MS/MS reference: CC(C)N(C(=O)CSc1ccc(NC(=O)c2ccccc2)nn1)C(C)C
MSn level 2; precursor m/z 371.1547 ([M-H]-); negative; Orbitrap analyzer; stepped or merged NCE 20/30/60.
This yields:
mz=57.9752 int=5; mz=83.9909 int=4; mz=95.9909 int=30 [C4H2NS-]; mz=137.0062 int=6; mz=144.0452 int=8; mz=173.0302 int=2; mz=198.0670 int=9 [C11H8N3O-]; mz=200.0175 int=16; mz=201.0255 int=2; mz=229.0309 int=16; mz=242.0391 int=5 [C12H8N3OS-]; mz=243.0465 int=9; mz=270.0334 int=100 [C13H8N3O2S-]; mz=371.1536 int=56 [C19H23N4O2S-]
